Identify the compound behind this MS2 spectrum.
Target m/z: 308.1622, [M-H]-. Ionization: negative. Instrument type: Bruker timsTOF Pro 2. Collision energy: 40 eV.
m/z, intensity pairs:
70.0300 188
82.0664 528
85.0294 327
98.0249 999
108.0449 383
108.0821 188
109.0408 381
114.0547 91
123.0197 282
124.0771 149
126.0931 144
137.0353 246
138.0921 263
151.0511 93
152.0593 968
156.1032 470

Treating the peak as [M-H]- leaves a neutral of 308.1622 + 1.0073 = 309.1695 Da.
Filtering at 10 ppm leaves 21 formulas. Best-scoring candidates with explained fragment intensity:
C15H23N3O4 +2.0 ppm, 98%
C9H24N7O3P +5.3 ppm, 89%
C13H20FN7O -6.0 ppm, 100%
Result: C15H23N3O4 (+2.0 ppm, RDBE 6). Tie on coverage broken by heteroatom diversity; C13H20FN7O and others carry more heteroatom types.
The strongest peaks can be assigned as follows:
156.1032 C8H14NO2-, loss of C7H8N2O2
152.0593 C7H8N2O2-, loss of C8H14NO2
138.0921 C8H12NO-, loss of C7H10N2O3
123.0197 C5H3N2O2-, loss of C10H19NO2
109.0408 C5H5N2O-, loss of C10H17NO3
108.0449 C6H6NO-, loss of C9H16N2O3
98.0249 C4H4NO2-, loss of C11H18N2O2
85.0294 C4H5O2-, loss of C11H17N3O2
82.0664 C5H8N-, loss of C10H14N2O4
Substructure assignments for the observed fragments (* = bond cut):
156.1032 *N1CC(C)OC2(CCOC2)C1
152.0593 *C(=O)Nc1c(CC)noc1C
123.0197 *C(=O)Nc1c(*)noc1C
108.0449 *c1c(CC)noc1C
Hence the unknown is CCc1noc(C)c1NC(=O)N1CC(C)OC2(CCOC2)C1, corresponding to C15H23N3O4.
